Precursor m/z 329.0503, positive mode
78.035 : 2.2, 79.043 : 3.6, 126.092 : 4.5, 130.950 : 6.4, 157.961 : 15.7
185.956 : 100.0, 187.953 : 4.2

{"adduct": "[M+H]+", "neutral_mass": "328.0423", "formula": "C13H17BrN2O3", "precursor_ion": "C13H18BrN2O3+", "smiles": "CC(CN(C(=O)c1cc(Br)cn1C)C1CC1)C(=O)O", "instrument": "Bruker timsTOF Pro 2", "collision_energy": "20/40/60 eV combined", "ccs": "164.5"}
